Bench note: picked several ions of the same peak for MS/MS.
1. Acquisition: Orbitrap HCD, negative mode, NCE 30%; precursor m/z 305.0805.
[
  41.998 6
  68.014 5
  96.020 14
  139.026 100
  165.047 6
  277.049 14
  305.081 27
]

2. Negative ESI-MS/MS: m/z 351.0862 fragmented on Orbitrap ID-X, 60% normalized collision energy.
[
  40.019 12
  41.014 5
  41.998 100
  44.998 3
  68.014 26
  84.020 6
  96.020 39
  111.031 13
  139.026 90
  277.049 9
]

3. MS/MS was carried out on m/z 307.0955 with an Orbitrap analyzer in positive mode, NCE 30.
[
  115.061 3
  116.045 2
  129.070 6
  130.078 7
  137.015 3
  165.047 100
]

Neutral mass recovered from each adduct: 306.0878 from 305.0805 as [M-H]-, 306.0880 from 351.0862 as [M+HCOO]-, 306.0882 from 307.0955 as [M+H]+.
{"formula": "C14H15ClN4O2", "fragments": "from the [M+H]+ precursor, 165.047 C10H10Cl+, 130.078 C10H10+, 129.070 C10H9+", "smiles": "O=C(NCc1n[nH]c(=O)[nH]1)C1(c2cccc(Cl)c2)CCC1"}
